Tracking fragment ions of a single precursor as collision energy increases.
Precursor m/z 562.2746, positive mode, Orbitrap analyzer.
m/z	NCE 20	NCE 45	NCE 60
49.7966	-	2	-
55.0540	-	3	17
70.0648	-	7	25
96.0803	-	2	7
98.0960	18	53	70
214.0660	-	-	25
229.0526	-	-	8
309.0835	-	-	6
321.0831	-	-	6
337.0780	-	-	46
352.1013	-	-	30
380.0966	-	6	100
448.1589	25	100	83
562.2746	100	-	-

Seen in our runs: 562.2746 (C27H35F3N7O3+) tops the low-energy scan, 380.0966 (C16H13F3N5O3+) tops the high-energy scan.
1. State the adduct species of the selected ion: [M+H]+
2. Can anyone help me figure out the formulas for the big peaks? 448.1589 C21H21F3N5O3+, 380.0966 C16H13F3N5O3+, 352.1013 C15H13F3N5O2+, 98.0960 C6H12N+, 70.0648 C4H8N+, 55.0540 C4H7+
3. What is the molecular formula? C27H34F3N7O3
4. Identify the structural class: Organoheterocyclic compounds / Pyrimidodiazepines
5. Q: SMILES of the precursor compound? COc1cc(C(=O)NC2CCN(C)CC2)c(F)cc1Nc1ncc2c(n1)N(C1CCCC1)CC(F)(F)C(=O)N2C
